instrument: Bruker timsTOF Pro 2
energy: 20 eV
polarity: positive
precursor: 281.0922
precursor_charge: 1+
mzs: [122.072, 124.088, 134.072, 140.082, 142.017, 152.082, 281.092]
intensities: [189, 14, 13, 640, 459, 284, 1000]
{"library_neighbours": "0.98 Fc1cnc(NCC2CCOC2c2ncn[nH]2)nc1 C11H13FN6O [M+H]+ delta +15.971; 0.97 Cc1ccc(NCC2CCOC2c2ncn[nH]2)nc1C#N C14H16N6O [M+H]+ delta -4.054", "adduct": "[M+H]+", "candidate_formulas": "C11H13ClN6O (+3.5 ppm), C13H19ClF2S (-5.3 ppm), C15H17ClO3 (-6.1 ppm); 35 CHNOPSFCl formulas within 10 ppm", "formula": "C11H13ClN6O", "precursor_ion": "C11H14ClN6O+", "groups": "pyrimidine, aryl chloride", "name": "5-chloro-N-{[(2S,3S)-2-(1H-1,2,4-triazol-5-yl)oxolan-3-yl]methyl}pyrimidin-2-amine", "smiles": "n1cnc(C2OCCC2CNc2ncc(Cl)cn2)[nH]1"}
